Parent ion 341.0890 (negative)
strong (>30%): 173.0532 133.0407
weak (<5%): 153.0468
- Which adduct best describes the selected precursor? [M-H]-
- Mass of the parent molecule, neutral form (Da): 342.0962
- Formulas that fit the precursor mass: C14H16F2N4O2S (+0.2 ppm), C7H19ClF3N6O2P (+4.4 ppm), C13H21Cl2F5 (+6.5 ppm), C14H11FN8O2 (-7.7 ppm), C11H20FN2O7P (-8.6 ppm); 89 CHNOPSFCl formulas within 10 ppm
- What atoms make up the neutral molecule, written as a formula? C14H16F2N4O2S
- Formula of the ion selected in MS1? C14H15F2N4O2S-
- Determine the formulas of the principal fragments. 173.0532 C7H7F2N2O-; 153.0468 C7H6FN2O-; 133.0407 C7H5N2O-
- Propose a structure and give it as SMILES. CC(CNC(=O)Nc1cccc(OCC(F)F)n1)c1nccs1
- MS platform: Bruker timsTOF Pro 2
- CE: 20 eV
- CCS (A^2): 180.4
